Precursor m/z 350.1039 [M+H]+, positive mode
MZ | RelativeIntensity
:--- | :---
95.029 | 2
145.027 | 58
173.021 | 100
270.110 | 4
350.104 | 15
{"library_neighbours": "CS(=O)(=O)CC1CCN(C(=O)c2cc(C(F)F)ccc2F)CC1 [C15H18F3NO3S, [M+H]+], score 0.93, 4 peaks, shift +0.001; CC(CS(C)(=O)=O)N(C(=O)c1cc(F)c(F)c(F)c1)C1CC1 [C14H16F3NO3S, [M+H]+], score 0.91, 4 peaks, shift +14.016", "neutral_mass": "349.0959", "formula": "C15H18F3NO3S", "precursor_ion": "C15H19F3NO3S+", "smiles": "CC(CS(C)(=O)=O)N(C(=O)c1ccc(C(F)(F)F)cc1)C1CC1", "instrument": "Bruker timsTOF Pro 2", "collision_energy": "stepped 20/40/60 eV", "ccs": "171.0"}
